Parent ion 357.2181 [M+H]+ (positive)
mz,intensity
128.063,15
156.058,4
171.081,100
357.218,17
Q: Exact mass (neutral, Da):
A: 356.2100
Q: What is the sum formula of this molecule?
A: C21H28N2O3
Q: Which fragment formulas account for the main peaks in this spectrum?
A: 171.081 C12H11O+; 156.058 C11H8O+; 128.063 C10H8+
Q: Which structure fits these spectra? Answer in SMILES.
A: COc1ccc2cc(CN3CCCC(O)(CC(=O)N(C)C)C3)ccc2c1
Q: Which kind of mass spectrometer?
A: Bruker timsTOF Pro 2
Q: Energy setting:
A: 20/40/60 eV combined
Q: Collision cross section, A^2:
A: 192.2
